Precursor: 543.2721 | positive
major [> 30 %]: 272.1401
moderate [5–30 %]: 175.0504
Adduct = [2M+H]+
Neutral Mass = 271.1321
Formula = C15H17N3O2
Smiles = O=C(c1cccc2[nH]c(CO)nc12)N1CC2CCC1C2
Instrument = Bruker timsTOF Pro 2
Collision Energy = stepped 20/40/60 eV
Ccs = 226.8
